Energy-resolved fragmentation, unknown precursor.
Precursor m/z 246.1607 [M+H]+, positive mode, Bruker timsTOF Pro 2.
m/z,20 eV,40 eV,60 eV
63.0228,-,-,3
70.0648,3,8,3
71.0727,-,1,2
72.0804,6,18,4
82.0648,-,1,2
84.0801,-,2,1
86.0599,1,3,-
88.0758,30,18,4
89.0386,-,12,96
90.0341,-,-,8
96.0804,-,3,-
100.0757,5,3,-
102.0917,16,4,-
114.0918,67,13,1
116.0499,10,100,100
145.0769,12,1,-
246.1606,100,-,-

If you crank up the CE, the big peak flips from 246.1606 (C14H20N3O+) to 116.0499 (C8H6N+).
Identify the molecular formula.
C14H19N3O
Please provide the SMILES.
CN1CCOC(CNCc2cccc(C#N)c2)C1
